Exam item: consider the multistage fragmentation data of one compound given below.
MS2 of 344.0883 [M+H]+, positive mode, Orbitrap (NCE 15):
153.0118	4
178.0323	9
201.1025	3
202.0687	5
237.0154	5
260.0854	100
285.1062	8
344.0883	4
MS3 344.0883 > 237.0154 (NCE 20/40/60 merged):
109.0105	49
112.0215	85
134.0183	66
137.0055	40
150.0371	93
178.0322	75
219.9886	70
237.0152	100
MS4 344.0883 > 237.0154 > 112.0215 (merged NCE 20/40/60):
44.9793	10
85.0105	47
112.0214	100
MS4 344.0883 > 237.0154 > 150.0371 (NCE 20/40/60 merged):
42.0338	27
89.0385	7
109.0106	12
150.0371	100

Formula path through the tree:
C17H18N3OS2+ -(C7H9N)-> C10H9N2OS2+ -(C5H3NOS)-> C5H6NS+
C17H18N3OS2+ -(C7H9N)-> C10H9N2OS2+ -(C2HNOS)-> C8H8NS+
1. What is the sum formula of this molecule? C17H17N3OS2
2. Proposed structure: CC1=C(C(=O)Nc2ccccc2C)C(c2cccs2)NC(=S)N1
